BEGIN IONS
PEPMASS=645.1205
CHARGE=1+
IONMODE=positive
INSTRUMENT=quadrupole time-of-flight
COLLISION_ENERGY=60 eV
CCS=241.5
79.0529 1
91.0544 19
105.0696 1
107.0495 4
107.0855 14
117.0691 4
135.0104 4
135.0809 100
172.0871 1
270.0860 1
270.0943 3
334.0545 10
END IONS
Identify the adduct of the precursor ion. [2M+Na]+. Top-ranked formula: C14H17NO3S2. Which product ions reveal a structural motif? 91.0544 = benzyl/tropylium. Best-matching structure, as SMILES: CCOc1ccccc1CS(=O)(=O)Cc1csc(C)n1.
